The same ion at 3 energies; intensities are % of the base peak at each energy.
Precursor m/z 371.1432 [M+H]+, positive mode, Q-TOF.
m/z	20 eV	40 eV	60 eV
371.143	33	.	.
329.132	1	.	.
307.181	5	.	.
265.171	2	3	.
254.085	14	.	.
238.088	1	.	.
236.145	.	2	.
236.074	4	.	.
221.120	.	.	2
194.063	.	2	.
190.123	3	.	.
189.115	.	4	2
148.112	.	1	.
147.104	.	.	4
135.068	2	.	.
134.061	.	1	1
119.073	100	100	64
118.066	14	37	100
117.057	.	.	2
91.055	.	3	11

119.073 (C8H9N+) rules the low-energy spectrum, and 118.066 (C8H8N+) rules the high-energy one.
Main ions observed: 254.085 C12H16NO3S+; 119.073 C8H9N+; 118.066 C8H8N+; 91.055 C7H7+. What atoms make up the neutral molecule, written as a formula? C20H22N2O3S. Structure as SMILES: C1Cc2cc(S(=O)(=O)N3CCc4ccccc43)ccc2CCN1C(C)=O. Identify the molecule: 1-[7-(2,3-dihydro-1H-indole-1-sulfonyl)-2,3,4,5-tetrahydro-1H-3-benzazepin-3-yl]ethan-1-one.
